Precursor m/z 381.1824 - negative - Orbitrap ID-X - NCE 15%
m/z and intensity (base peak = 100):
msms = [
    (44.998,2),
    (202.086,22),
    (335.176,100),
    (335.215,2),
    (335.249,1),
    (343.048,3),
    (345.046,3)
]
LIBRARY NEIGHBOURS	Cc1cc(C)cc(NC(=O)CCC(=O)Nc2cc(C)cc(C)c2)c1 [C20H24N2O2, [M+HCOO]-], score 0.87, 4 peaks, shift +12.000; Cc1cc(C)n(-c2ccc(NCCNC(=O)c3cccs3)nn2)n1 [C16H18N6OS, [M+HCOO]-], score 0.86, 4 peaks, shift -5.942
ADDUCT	[M+HCOO]-
FORMULA	C21H24N2O2
FRAGMENTS	335.176 C21H23N2O2-, 202.086 C12H12NO2-
GROUPS	amide; lactam; benzene ring
SMILES	C(=O)(Nc1ccc(C)cc1C)C1CC(=O)N(c2ccc(C)cc2C)C1
